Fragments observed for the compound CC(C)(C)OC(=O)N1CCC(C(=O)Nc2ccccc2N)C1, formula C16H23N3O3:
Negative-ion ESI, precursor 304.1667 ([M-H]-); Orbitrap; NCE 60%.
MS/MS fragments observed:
LARGE	107.0607, 41.9980
MEDIUM	204.1131, 186.1027, 96.0448, 57.0340
SMALL	143.0606, 133.0399
